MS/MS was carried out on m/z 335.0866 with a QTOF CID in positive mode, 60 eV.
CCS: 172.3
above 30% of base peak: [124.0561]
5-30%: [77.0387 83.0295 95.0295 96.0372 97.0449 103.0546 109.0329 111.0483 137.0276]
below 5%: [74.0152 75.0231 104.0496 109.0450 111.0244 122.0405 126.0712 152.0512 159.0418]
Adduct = [M+H]+
Neutral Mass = 334.0787
Diagnostic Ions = 109.0450 = fluorobenzyl; 77.0387 = phenyl
Formula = C16H15FN2O3S
Groups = urea, benzene ring, aryl fluoride
Smiles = CN(C(=O)NC1CS(=O)(=O)c2ccccc21)c1ccc(F)cc1
